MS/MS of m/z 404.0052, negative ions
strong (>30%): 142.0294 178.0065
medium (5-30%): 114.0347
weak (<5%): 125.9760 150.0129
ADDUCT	[M-H]-
FORMULA	C16H12ClN5O2S2
PRECURSOR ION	C16H11ClN5O2S2-
SMILES	C=CCSc1nnc(NC(=O)c2nn(-c3cccc(Cl)c3)ccc2=O)s1
INSTRUMENT	Bruker timsTOF Pro 2
COLLISION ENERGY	60 eV
CCS	203.8
